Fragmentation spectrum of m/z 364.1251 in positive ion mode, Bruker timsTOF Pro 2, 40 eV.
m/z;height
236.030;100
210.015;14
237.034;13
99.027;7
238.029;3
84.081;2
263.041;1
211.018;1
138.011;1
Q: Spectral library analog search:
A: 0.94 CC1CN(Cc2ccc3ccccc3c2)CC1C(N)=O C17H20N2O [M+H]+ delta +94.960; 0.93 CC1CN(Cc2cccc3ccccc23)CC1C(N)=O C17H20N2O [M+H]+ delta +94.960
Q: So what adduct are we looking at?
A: [M+H]+
Q: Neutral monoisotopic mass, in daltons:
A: 363.1172
Q: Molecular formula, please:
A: C18H22ClN3OS
Q: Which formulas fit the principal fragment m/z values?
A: 236.030 C12H11ClNS+, 210.015 C10H9ClNS+
Q: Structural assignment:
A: Cc1nc(-c2ccc(Cl)cc2)sc1C(C)NC(=O)CNCC1CC1
